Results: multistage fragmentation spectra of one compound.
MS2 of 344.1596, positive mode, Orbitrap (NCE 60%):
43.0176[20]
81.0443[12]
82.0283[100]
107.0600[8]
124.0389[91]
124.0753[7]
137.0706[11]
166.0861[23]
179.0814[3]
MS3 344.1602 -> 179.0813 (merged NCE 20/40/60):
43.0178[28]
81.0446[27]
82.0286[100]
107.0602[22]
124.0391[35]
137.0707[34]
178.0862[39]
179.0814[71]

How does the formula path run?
C18H22N3O4+ -(C9H11NO2)-> C9H11N2O2+
Question: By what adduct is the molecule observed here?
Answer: [M+H]+
Question: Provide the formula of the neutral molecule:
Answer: C18H21N3O4
Question: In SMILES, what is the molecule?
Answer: Cc1noc(C)c1C(=O)N1CC(Oc2cc(C)n(C3CC3)c(=O)c2)C1
